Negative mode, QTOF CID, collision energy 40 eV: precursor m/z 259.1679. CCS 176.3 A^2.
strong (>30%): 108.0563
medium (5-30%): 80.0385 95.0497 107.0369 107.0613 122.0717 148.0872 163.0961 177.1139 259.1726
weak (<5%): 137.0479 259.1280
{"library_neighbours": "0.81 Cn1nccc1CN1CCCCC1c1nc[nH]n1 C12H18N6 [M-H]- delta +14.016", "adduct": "[M-H]-", "formula": "C13H20N6", "smiles": "N1(Cc2ccnn2C)CCCCC1c1n[nH]c(C)n1"}
